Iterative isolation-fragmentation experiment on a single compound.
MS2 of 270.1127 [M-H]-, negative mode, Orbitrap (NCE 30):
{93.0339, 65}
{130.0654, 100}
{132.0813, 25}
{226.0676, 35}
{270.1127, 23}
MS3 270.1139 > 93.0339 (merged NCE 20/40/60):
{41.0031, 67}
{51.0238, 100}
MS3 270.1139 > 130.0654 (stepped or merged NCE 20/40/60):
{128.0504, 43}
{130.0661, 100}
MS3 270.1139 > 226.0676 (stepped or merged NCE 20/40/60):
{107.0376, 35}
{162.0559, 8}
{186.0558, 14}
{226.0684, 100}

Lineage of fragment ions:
C16H16NO3- -(C10H11NO2)-> C6H5O-
C16H16NO3- -(C7H8O3)-> C9H8N-
{"formula": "C16H17NO3", "smiles": "Cc1ccoc1CN1CCc2c(cccc2C(=O)O)C1"}
